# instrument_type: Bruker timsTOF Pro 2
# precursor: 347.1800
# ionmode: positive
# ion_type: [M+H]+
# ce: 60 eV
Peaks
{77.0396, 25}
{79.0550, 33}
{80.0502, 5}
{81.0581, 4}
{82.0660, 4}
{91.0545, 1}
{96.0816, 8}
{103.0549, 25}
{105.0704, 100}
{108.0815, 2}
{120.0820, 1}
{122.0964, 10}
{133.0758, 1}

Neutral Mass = 346.1715
Formula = C19H26N2O2S
Precursor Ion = C19H27N2O2S+
Fragments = 105.0704 C8H9+, 103.0549 C8H7+, 79.0550 C6H7+
Diagnostic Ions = 77.0396 = phenyl
Name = 4-(2,5-dimethyl-1H-pyrrol-1-yl)-1-(2,4-dimethylbenzenesulfonyl)piperidine
Smiles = Cc1ccc(S(=O)(=O)N2CCC(n3c(C)ccc3C)CC2)c(C)c1
